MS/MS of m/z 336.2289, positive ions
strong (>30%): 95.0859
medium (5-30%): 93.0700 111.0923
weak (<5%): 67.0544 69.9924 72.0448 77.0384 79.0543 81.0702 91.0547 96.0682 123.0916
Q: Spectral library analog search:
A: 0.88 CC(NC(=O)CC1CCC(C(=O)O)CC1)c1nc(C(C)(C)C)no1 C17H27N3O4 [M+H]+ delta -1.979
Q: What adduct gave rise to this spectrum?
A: [M+H]+
Q: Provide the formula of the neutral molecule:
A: C18H29N3O3
Q: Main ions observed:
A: 111.0923 C6H11N2+; 96.0682 C5H8N2+; 95.0859 C7H11+; 93.0700 C7H9+; 91.0547 C7H7+; 81.0702 C6H9+; 79.0543 C6H7+; 67.0544 C5H7+
Q: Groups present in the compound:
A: ester, amide, methoxy, imidazole
Q: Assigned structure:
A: COC(=O)C1CCCCCC1NC(=O)CCn1ccnc1C(C)C
Q: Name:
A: methyl 2-{3-[2-(propan-2-yl)-1H-imidazol-1-yl]propanamido}cycloheptane-1-carboxylate
Q: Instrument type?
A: Bruker timsTOF Pro 2
Q: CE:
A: 60 eV
Q: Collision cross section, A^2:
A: 183.6
